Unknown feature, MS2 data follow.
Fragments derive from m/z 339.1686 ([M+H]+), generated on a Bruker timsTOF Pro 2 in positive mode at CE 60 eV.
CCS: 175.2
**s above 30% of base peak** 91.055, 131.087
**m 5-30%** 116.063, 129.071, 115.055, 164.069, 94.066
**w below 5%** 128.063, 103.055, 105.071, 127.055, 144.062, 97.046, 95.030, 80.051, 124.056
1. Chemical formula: C18H21F3N2O
2. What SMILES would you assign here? Cc1ccccc1C1(C(=O)NCC23CNCC2(C(F)(F)F)C3)CC1
